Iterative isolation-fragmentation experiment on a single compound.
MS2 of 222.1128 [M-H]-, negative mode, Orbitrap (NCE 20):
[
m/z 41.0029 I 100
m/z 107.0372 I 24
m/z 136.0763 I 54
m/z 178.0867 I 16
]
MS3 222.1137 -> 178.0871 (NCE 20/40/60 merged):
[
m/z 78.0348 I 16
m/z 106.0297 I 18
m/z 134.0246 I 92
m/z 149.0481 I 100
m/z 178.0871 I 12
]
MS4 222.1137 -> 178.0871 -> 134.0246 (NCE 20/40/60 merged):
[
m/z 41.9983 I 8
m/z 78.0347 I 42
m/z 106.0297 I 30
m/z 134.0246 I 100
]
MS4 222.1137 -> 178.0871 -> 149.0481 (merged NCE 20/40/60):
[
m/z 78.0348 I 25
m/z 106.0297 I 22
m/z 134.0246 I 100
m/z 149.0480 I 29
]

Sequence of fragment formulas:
C12H16NO3- -(C2H4O)-> C10H12NO2- -(C3H8)-> C7H4NO2-
C12H16NO3- -(C2H4O)-> C10H12NO2- -(C2H5)-> C8H7NO2-
Question: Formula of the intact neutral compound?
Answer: C12H17NO3
Question: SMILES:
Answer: O(CC)c1ccc(NC(=O)CC(C)O)cc1
Question: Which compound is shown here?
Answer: Bucetin
